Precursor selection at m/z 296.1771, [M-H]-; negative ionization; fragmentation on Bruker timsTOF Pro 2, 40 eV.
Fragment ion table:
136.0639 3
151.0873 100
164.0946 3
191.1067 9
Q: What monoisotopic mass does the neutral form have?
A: 297.1841
Q: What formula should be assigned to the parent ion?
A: C18H22N3O-
Q: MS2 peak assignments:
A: 191.1067 C10H13N3O-, 151.0873 C8H11N2O-, 136.0639 C7H8N2O-
Q: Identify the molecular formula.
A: C18H23N3O
Q: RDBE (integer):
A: 9
Q: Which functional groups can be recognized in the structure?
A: nitrile; benzene ring; pyrazole
Q: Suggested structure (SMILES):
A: CC(C)(C)c1nn(Cc2cccc(C)c2)c(O)c1CCC#N
